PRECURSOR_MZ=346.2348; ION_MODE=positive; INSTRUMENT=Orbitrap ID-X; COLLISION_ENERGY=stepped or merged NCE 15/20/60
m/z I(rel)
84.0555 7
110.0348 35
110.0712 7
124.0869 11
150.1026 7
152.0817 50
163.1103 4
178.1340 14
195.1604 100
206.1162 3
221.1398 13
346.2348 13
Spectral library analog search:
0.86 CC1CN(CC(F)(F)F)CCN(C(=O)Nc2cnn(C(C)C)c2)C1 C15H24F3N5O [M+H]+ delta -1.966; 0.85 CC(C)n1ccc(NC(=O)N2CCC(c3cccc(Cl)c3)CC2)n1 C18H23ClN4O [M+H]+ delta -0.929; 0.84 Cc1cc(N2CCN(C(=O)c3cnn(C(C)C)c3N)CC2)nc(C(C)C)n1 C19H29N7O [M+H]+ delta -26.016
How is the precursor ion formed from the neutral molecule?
[M+H]+
What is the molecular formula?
C17H27N7O
Which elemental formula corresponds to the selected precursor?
C17H28N7O+
Identify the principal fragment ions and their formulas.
221.1398 C11H17N4O+; 195.1604 C10H19N4+; 178.1340 C10H16N3+; 152.0817 C7H10N3O+; 110.0348 C4H4N3O+
What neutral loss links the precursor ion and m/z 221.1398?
C6H11N3
Any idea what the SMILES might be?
CCCn1nccc1NC(=O)NC1CCCN(c2cc(C)nn2C)C1
